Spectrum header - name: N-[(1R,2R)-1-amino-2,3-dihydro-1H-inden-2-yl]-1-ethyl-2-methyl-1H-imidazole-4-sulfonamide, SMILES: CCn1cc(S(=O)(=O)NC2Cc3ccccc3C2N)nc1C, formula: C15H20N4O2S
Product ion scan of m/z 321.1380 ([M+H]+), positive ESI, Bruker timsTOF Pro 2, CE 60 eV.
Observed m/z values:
130.0660:100 [C9H8N+]
115.0331:2 [C4H7N2S+]
103.0551:12 [C8H7+]
77.0386:3 [C6H5+]
